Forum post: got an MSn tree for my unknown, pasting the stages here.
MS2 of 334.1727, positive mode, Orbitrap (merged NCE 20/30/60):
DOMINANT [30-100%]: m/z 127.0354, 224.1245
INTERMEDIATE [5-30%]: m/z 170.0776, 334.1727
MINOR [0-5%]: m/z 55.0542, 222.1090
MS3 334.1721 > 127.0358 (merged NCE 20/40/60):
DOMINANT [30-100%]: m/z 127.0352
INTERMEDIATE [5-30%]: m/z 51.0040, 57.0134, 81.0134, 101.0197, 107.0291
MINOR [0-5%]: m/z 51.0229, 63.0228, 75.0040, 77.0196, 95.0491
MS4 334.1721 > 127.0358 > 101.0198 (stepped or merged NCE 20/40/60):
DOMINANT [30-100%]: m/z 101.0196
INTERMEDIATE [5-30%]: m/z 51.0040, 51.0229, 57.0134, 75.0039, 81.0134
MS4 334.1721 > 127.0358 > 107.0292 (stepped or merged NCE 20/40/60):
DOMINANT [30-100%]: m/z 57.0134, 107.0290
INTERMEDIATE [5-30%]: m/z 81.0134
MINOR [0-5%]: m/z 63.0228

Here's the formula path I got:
C18H22F2N3O+ -(C11H17N3O)-> C7H5F2+ -(C2H2)-> C5H3F2+
C18H22F2N3O+ -(C11H17N3O)-> C7H5F2+ -(FH)-> C7H4F+
Which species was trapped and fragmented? [M+H]+. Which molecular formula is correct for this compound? C18H21F2N3O. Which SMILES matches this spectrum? Cc1cnc(OCC2CCCN(Cc3cc(F)cc(F)c3)C2)nc1.
